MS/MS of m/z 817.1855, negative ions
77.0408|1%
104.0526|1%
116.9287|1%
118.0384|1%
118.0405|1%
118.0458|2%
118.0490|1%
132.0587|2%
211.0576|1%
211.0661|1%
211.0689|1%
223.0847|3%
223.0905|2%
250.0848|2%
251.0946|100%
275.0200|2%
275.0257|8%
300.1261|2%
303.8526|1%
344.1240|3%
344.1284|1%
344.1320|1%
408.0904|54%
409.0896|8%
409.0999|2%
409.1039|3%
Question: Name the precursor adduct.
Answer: [2M-H]-
Question: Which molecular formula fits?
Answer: C18H15N7O3S
Question: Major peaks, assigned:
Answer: 251.0946 C14H11N4O-
Question: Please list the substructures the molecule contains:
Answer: amide, sulfonamide, benzene ring, pyrimidine
Question: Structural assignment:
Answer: O=C(Cn1nnc2ccccc21)Nc1ccc(S(=O)(=O)Nc2ncccn2)cc1
Question: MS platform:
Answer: Bruker timsTOF Pro 2
Question: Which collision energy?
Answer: 60 eV
Question: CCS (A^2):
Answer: 262.9
